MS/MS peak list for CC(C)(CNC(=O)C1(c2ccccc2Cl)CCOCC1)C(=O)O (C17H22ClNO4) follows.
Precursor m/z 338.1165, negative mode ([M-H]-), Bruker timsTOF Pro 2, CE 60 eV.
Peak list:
130.065,11 / 141.071,36 = C11H9- / 144.045,19 = C9H6NO- / 145.066,17 = C10H9O- / 157.053,25 = C10H7NO- / 158.060,77 = C10H8NO- / 170.060,11 = C11H8NO- / 202.086,100
